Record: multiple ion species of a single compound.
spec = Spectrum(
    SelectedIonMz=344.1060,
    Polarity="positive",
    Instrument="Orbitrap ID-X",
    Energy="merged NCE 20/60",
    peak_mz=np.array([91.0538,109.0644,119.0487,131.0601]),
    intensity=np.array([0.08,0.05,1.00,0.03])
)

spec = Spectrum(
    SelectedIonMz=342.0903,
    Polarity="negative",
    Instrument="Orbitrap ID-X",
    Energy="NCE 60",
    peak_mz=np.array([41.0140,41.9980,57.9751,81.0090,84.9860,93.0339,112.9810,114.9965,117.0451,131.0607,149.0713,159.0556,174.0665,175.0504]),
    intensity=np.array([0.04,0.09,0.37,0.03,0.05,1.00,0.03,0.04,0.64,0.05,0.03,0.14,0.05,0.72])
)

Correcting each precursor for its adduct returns 343.0987 from 344.1060 as [M+H]+, 343.0976 from 342.0903 as [M-H]-.
formula	C17H17N3O3S
fragments	from the [M+H]+ precursor, 131.0601 C8H7N2+; 119.0487 C8H7O+; 109.0644 C7H9O+; 91.0538 C7H7+
smiles	Cc1ccc(C(=O)NNC(=S)NC(=O)COc2ccccc2)cc1
